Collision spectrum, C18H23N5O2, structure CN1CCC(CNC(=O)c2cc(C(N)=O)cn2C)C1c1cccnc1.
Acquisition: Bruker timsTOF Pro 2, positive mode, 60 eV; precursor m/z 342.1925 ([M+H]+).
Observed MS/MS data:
(80.051, 15) C5H6N+, (96.082, 23) C6H10N+, (108.045, 22) C6H6NO+, (117.058, 16) C8H7N+, (118.066, 30) C8H8N+, (120.082, 37) C8H10N+, (123.056, 15) C6H7N2O+, (130.066, 21) C9H8N+, (132.082, 14) C9H10N+, (136.040, 35) C7H6NO2+, (151.051, 100) C7H7N2O2+, (163.051, 15) C8H7N2O2+
CCS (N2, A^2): 187.6
